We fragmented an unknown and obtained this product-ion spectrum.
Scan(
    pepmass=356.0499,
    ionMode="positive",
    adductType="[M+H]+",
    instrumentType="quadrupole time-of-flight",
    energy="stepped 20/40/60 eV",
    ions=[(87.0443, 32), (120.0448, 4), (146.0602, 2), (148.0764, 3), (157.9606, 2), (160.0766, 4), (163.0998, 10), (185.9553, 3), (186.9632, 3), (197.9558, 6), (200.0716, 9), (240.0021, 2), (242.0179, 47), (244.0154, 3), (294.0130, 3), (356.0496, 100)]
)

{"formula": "C15H18BrNO4", "smiles": "CC1(C)CN(C(=O)C2COCCO2)c2ccc(Br)cc2O1", "name": "7-bromo-4-(1,4-dioxane-2-carbonyl)-2,2-dimethyl-3,4-dihydro-2H-1,4-benzoxazine"}
